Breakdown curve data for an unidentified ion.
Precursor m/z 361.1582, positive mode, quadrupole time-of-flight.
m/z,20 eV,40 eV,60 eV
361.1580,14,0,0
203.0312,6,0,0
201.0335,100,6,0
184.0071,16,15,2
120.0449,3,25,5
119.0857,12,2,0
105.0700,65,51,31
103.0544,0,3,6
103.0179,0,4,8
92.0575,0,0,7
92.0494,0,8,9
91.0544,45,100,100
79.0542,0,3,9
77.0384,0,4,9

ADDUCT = [M+H]+
FRAGMENTS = 184.0071 C7H6NO3S+, 120.0449 C7H6NO+, 119.0857 C9H11+, 105.0700 C8H9+, 91.0544 C7H7+
FORMULA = C19H24N2O3S
SMILES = CC(C)C(CNS(=O)(=O)c1cccc(C(N)=O)c1)Cc1ccccc1
NAME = 3-[(2-benzyl-3-methylbutyl)sulfamoyl]benzamide
